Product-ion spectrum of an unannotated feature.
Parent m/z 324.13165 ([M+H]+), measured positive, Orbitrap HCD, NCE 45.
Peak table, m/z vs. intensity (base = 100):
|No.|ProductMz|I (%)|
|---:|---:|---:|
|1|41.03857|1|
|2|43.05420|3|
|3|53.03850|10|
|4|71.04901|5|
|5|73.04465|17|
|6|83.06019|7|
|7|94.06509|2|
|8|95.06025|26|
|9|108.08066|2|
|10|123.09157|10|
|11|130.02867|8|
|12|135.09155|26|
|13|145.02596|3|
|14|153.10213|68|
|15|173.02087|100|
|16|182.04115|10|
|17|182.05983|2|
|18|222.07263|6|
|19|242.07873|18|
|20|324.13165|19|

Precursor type [M+H]+; M(neutral) = 324.13165 - 1.0073 = 323.1244 Da.
Considering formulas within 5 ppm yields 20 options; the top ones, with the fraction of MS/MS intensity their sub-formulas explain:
C14H13N9O +0.2 ppm, 90%
C16H16F3N3O -0.5 ppm, 100%
C11H22N3O6P -0.8 ppm, 88%
C11H22FN5OS2 -1.9 ppm, 97%
C11H14FN9O2 -3.3 ppm, 90%
Formula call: C16H16F3N3O | -0.5 ppm | RDBE 9
Subformula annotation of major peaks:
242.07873 C12H11F3NO+, loss of C4H6N2
173.02087 C8H4F3O+, loss of C8H13N3
135.09155 C8H11N2+, loss of C8H6F3NO
123.09157 C7H11N2+, loss of C9H6F3NO
95.06025 C5H7N2+, loss of C11H10F3NO
We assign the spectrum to 4-methyl-1-({1-[2-(trifluoromethyl)benzoyl]azetidin-3-yl}methyl)-1H-pyrazole, formula C16H16F3N3O, SMILES Cc1cnn(CC2CN(C(=O)c3ccccc3C(F)(F)F)C2)c1.
